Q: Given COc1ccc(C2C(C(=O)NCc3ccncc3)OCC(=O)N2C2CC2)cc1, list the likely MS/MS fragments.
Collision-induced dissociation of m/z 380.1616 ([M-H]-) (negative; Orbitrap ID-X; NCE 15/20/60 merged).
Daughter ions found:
m/z: 59.013 | intensity: 27 | ion: C2H3O2-
m/z: 61.988 | intensity: 120
m/z: 92.050 | intensity: 30 | ion: C6H6N-
m/z: 107.060 | intensity: 21 | ion: C6H7N2-
m/z: 165.065 | intensity: 999 | ion: C8H9N2O2-
m/z: 191.045 | intensity: 107
m/z: 214.086 | intensity: 126 | ion: C13H12NO2-
